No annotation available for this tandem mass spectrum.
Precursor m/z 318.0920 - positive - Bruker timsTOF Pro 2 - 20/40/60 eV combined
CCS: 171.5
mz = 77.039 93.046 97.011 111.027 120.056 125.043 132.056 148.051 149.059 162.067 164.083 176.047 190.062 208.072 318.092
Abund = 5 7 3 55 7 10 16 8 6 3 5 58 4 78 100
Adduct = [M+H]+
Formula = C15H15N3O3S
Smiles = COc1c(C(=O)OCCc2cccs2)cnc2c1cnn2C
